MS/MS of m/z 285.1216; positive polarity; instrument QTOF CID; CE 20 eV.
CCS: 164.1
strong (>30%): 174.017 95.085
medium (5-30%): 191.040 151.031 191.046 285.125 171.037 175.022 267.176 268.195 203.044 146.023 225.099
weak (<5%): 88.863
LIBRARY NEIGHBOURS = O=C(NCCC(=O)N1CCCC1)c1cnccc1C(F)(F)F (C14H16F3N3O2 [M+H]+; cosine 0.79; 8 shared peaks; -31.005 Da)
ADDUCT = [M+H-H2O]+
NEUTRAL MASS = 302.1242
FORMULA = C14H17F3N2O2
SMILES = O=C(NCC(O)C1CCCC1)c1cccnc1C(F)(F)F
